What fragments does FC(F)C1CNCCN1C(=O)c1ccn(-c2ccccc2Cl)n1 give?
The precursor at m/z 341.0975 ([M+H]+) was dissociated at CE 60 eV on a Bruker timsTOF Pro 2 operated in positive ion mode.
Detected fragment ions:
| m/z | rel. int. | ion |
|---|---|---|
| 111.000 | 8 | C6H4Cl+ |
| 114.034 | 14 |  |
| 115.042 | 17 |  |
| 141.045 | 13 | C9H5N2+ |
| 142.053 | 100 |  |
| 150.011 | 8 |  |
| 205.017 | 36 | C10H6ClN2O+ |
